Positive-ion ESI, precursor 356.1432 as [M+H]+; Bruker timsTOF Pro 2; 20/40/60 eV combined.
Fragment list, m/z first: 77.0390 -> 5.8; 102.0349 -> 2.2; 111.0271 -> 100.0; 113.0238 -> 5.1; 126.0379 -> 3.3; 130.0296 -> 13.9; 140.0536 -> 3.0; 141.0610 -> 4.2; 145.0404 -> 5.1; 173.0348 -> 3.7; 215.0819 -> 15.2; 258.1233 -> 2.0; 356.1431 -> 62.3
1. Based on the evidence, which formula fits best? C19H21N3O2S
2. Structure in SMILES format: CCCn1nc(C(=O)N(C)Cc2sccc2C)c2ccccc2c1=O
